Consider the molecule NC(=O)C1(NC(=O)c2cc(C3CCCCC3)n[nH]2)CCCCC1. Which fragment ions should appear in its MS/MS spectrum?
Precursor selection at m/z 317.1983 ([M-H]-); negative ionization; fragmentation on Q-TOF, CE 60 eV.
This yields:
<peaks>
{174.1036, 100%}
{256.1332, 19%}
{149.1089, 14%}
{230.1159, 3%}
{299.1906, 3%}
{256.1830, 3%}
</peaks>
CCS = 187.7
